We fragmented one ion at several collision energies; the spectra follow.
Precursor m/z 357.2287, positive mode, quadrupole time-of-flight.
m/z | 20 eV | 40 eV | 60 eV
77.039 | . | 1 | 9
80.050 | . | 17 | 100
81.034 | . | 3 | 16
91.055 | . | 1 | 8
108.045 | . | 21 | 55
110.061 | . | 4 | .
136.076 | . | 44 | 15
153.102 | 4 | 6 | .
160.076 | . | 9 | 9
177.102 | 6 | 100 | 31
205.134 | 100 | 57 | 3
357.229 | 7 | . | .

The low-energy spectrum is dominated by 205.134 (C12H17N2O+), the high-energy spectrum by 80.050 (C5H6N+).
{"adduct": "[M+H]+", "fragments": "205.134 C12H17N2O+, 177.102 C10H13N2O+, 136.076 C8H10NO+, 108.045 C6H6NO+, 81.034 C5H5O+, 80.050 C5H6N+", "formula": "C20H28N4O2", "smiles": "CCOc1cccc(CN2CCC(Oc3ccnc(CN(C)C)c3)C2)n1", "name": "{[4-({1-[(6-ethoxypyridin-2-yl)methyl]pyrrolidin-3-yl}oxy)pyridin-2-yl]methyl}dimethylamine"}
